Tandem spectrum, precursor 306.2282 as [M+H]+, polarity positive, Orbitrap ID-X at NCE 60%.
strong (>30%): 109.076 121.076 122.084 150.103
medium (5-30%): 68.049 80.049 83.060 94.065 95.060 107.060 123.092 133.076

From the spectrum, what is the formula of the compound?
C16H27N5O
Identify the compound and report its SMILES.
Cn1cncc1C1CN(CC(=O)N2CCCCCC2)CC1N
